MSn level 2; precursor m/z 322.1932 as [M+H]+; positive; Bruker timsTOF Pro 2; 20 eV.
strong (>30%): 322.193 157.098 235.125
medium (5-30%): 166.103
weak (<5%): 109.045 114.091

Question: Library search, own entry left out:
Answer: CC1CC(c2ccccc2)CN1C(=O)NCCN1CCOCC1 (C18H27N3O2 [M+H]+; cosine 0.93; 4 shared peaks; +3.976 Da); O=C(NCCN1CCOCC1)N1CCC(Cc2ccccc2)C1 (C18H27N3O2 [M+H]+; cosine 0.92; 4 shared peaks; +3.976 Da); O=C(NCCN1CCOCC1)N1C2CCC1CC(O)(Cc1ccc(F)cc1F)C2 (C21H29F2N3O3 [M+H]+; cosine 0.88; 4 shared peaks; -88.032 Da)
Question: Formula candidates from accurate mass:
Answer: C17H24FN3O2 (+2.1 ppm), C17H27N3OS (-4.9 ppm), C14H25F6N (-9.9 ppm); 17 CHNOPSFCl formulas within 10 ppm
Question: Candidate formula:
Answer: C17H24FN3O2
Question: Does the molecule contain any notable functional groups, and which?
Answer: tertiary amine, urea, benzene ring, morpholine, aryl fluoride
Question: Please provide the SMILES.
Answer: O=C(NCCN1CCOCC1)N(Cc1ccccc1F)C1CC1
